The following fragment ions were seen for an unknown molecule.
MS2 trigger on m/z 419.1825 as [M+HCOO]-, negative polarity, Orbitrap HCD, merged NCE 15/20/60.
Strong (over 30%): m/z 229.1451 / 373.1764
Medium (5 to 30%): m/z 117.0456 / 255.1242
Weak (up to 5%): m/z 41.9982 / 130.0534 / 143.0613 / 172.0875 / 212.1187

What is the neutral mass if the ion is [M+HCOO]-? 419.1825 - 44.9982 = 374.1843 Da.
The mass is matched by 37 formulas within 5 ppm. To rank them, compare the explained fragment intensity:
C21H22N6O -3.2 ppm, 100%
C16H22F4N6 +0.2 ppm, 95%
C13H26N8O3S -1.5 ppm, 93%
C14H27N6O4P +3.1 ppm, 93%
Consensus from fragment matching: C21H22N6O (-3.2 ppm error, RDBE 14).
Going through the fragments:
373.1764 C21H21N6O-, loss of formic acid from the adduct (CH2O2)
255.1242 C14H15N4O-, loss of C8H8N2O2
229.1451 C13H17N4-, loss of C9H6N2O3
212.1187 C13H14N3-, loss of C9H9N3O3
117.0456 C7H5N2-, loss of C15H18N4O3
41.9982 CNO-, loss of C21H23N5O2; cyanate
Fragment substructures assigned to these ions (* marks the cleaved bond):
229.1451 *NC1CCN(C)C(c2nc3ccccc3[nH]2)C1
212.1187 *C1CCN(C)C(c2nc3ccccc3[nH]2)C1
What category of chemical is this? Benzene and substituted derivatives / N-phenylureas
Result: Glasdegib | C21H22N6O | CN1CCC(NC(=O)Nc2ccc(C#N)cc2)CC1c1nc2ccccc2[nH]1
